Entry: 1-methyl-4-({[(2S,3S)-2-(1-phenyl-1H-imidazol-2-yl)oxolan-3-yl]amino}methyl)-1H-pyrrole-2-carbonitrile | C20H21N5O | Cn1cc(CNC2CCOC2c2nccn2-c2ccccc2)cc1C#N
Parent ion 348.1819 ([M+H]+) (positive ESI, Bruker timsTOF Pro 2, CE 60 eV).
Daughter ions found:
peaks = {65.039: (33, "C5H5+"), 78.034: (57, "C5H4N+"), 92.050: (182, "C6H6N+"), 93.045: (26, "C5H5N2+"), 103.029: (61, "C6H3N2+"), 118.053: (46, "C7H6N2+"), 119.061: (999, "C7H7N2+"), 157.076: (24, "C10H9N2+")}
